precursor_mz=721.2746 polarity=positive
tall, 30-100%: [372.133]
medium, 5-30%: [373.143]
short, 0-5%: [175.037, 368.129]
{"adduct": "[2M+Na]+", "formula": "C20H19N3O3", "rdbe": "13", "smiles": "n1oc2c(c1C(=O)NCC(=O)Nc1cccc3ccccc13)CCCC2", "name": "N-(naphthalen-1-yl)-2-[(4,5,6,7-tetrahydro-1,2-benzoxazol-3-yl)formamido]acetamide", "instrument": "Bruker timsTOF Pro 2", "collision_energy": "20/40/60 eV combined", "ccs": "258.8"}
